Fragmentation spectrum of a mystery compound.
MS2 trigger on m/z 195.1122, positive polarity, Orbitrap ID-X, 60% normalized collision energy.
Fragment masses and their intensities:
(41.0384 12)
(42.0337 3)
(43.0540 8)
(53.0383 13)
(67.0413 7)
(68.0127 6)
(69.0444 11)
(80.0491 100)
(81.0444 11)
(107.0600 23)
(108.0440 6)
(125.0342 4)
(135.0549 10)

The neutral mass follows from [M+H]+ as 195.1122 - 1.0073 = 194.1049 Da.
2 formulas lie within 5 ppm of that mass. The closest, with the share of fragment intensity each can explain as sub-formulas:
C5H15ClN6 +1.3 ppm, 11%
C10H14N2O2 -3.1 ppm, 100%
C5H15ClN6 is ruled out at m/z 107.0600, a fragment that C10H14N2O2 explains as C6H7N2+.
Chosen: C10H14N2O2. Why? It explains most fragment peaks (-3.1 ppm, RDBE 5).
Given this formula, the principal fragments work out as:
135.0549 C7H7N2O+, loss of C3H8O
125.0342 C5H5N2O2+, loss of C5H10
107.0600 C6H7N2+, loss of C4H8O2
81.0444 C4H5N2+, loss of C6H10O2
69.0444 C3H5N2+, loss of C7H10O2
43.0540 C3H7+, loss of C7H8N2O2
41.0384 C3H5+, loss of C7H10N2O2
Identification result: 5-cyclopropyl-1-(propan-2-yl)-1H-pyrazole-4-carboxylic acid (C10H14N2O2) with SMILES CC(C)n1ncc(C(=O)O)c1C1CC1.
